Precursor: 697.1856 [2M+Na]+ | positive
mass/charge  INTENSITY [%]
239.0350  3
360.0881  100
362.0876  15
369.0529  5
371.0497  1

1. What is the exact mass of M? 337.0984
2. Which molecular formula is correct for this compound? C16H19NO5S
3. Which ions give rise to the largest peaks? 360.0881 C16H19NNaO5S+, 239.0350 C9H12NaO4S+
4. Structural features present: phenol, methoxy, aniline nitrogen, sulfonamide, benzene ring
5. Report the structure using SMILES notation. O(C)c1ccc(OCCS(=O)(=O)N(C)c2ccc(O)cc2)cc1
6. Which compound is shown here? N-(4-hydroxyphenyl)-2-(4-methoxyphenoxy)-N-methylethane-1-sulfonamide
7. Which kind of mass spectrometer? Bruker timsTOF Pro 2
8. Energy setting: 40 eV
9. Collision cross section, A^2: 251.7
